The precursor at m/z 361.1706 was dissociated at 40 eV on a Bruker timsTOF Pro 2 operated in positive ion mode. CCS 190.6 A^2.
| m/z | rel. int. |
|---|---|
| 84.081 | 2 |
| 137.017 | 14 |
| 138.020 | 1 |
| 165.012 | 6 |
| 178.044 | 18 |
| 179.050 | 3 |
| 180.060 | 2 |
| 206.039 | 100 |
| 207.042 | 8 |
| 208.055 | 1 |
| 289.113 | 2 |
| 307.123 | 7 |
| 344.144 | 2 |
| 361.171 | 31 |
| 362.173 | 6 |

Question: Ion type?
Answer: [M+H]+
Question: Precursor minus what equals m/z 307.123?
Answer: C4H6
Question: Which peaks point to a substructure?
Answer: 84.081 = tetrahydropyridinium (piperidine type)
Question: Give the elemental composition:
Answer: C18H24N4O2S
Question: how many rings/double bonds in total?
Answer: 9
Question: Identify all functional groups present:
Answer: amide; aniline nitrogen; piperidine; thiophene; pyrimidine
Question: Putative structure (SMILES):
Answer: Cc1nc(N)c2c(C)c(C(=O)N3CCCC(OCC4CC4)C3)sc2n1
